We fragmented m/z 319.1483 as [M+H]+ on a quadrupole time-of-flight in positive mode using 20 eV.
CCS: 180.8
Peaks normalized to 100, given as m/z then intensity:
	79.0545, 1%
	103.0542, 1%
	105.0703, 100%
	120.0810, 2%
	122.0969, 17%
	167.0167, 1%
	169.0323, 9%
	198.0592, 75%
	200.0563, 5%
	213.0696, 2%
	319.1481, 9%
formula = C17H22N2O2S
groups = secondary amine, sulfonamide, benzene ring
smiles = CNS(=O)(=O)c1cccc(C(C)NCc2cccc(C)c2)c1
